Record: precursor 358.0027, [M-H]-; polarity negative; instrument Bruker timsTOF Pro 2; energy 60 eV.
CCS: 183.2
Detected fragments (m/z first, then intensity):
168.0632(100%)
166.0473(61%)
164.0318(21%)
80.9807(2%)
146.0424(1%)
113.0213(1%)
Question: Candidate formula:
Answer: C14H11F2NO4S2
Question: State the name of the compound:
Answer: 5-[(5,7-difluoro-1,2,3,4-tetrahydroquinolin-1-yl)sulfonyl]thiophene-3-carboxylic acid
Question: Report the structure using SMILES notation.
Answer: O=C(O)c1csc(S(=O)(=O)N2CCCc3c(F)cc(F)cc32)c1
